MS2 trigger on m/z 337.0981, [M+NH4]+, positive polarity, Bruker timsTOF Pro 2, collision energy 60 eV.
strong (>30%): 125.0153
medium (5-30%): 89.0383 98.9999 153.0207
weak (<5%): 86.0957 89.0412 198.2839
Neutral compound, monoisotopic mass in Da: 319.0645. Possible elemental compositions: C13H18ClNO4S (-0.7 ppm), C6H13Cl2F2N9 (+1.2 ppm), C17H9F4NO (+7.0 ppm); 72 CHNOPSFCl formulas within 10 ppm. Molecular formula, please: C13H18ClNO4S. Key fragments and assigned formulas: 125.0153 C7H6Cl+, 89.0383 C7H5+, 86.0957 C5H12N+. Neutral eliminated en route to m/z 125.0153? C6H16N2O4S. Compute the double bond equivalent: 5. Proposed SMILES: Cc1cccc(S(=O)(=O)NC(CC(C)C)C(=O)O)c1Cl.
